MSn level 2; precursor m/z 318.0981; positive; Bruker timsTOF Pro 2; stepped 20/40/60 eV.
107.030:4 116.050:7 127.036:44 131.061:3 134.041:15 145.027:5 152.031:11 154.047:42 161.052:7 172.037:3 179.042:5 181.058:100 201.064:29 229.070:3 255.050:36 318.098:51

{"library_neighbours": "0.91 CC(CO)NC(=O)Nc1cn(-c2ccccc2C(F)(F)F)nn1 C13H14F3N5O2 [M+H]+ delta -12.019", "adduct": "[M+H]+", "candidate_formulas": "C9H12F5N5O2 (-0.9 ppm), C12H11F4N5O (+2.7 ppm), C11H15F4NO5 (+6.9 ppm), C13H19NO6S (-7.8 ppm); 52 CHNOPSFCl formulas within 10 ppm", "formula": "C12H11F4N5O", "fragments": "255.050 C10H6F3N4O+, 107.030 C7H4F+", "smiles": "O=C(NCCF)Nc1cn(-c2ccccc2C(F)(F)F)nn1"}
